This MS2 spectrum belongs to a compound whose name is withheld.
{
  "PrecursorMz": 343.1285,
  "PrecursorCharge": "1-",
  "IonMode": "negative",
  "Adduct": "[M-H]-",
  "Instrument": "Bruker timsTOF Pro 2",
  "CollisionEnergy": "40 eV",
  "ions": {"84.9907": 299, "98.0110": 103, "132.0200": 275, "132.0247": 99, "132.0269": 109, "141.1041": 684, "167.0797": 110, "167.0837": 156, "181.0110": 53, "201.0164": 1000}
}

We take [M-H]-, so the intact neutral weighs 343.1285 + 1.0073 = 344.1358 Da.
Only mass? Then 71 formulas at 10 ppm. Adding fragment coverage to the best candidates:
C9H19F3N8OS +0.9 ppm, 87%
C16H19F3N2O3 +2.9 ppm, 100%
C14H24N4O2S2 +5.0 ppm, 90%
C11H20ClF3N6O +5.4 ppm, 87%
Peak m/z 84.9907 is consistent with CF3O-, a subformula of C16H19F3N2O3 but not of C14H24N4O2S2.
We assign C16H19F3N2O3, which fits the MS/MS peaks best (+2.9 ppm; RDBE = 7).
Sub-formulas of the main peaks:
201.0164 C9H4F3O2-, loss of C7H14N2O
181.0110 C9H3F2O2-, loss of C7H15FN2O
141.1041 C7H13N2O-, loss of C9H5F3O2
132.0200 C6H3F3-, loss of C10H15N2O3
98.0110 C3H2N2O2-, loss of C13H16F3O
84.9907 CF3O-, loss of C15H18N2O2
Structure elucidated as c1(OC(F)(F)F)ccc(CC(=O)N(CC(N)=O)C2CCCC2)cc1; its formula is C16H19F3N2O3.
